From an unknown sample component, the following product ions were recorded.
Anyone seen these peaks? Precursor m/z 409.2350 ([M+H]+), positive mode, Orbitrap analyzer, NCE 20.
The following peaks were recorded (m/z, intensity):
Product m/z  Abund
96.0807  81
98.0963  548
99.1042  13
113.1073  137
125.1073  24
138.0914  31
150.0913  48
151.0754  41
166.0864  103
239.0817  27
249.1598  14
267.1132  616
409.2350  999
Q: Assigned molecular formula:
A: C22H28N6O2
Q: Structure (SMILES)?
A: c1(OCC)cc(CNCC2CCNCC2)ccc1Oc1nnnn1-c1ccccc1
